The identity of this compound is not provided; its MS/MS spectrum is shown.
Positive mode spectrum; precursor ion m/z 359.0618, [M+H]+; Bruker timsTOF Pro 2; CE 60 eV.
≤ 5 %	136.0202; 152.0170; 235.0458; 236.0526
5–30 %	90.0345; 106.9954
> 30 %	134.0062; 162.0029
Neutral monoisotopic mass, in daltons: 358.0543. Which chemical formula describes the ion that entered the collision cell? C18H16ClN2O2S+. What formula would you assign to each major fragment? 134.0062 C7H4NS+. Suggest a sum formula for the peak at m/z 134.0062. C7H4NS+. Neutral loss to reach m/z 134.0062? C11H12ClNO2. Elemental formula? C18H15ClN2O2S. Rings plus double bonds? 12. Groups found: amide; benzene ring; morpholine; thiazole; aryl chloride. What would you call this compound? 6-[2-(2-chlorophenyl)morpholine-4-carbonyl]-1,3-benzothiazole. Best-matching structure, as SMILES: O=C(c1ccc2ncsc2c1)N1CCOC(c2ccccc2Cl)C1.
